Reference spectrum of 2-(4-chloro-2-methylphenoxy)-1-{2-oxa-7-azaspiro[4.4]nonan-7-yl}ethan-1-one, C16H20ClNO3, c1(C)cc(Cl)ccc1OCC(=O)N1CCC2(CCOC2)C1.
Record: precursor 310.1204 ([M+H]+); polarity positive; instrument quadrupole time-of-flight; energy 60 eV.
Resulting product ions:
68.050 : 9 "C4H6N+"; 70.066 : 7 "C4H8N+"; 79.055 : 6 "C6H7+"; 80.050 : 8 "C5H6N+"; 82.065 : 100 "C5H8N+"; 84.045 : 11 "C4H6NO+"; 84.081 : 25 "C5H10N+"; 89.038 : 6 "C7H5+"; 91.054 : 24 "C7H7+"; 95.050 : 9 "C6H7O+"; 96.081 : 28 "C6H10N+"; 97.065 : 11 "C6H9O+"; 98.061 : 32 "C5H8NO+"; 98.097 : 20 "C6H12N+"; 112.076 : 18 "C6H10NO+"; 125.016 : 17 "C7H6Cl+"; 126.092 : 37 "C7H12NO+"; 138.092 : 8 "C8H12NO+"; 140.071 : 9 "C7H10NO2+"; 141.078 : 6 "C7H11NO2+"
CCS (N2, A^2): 178.8
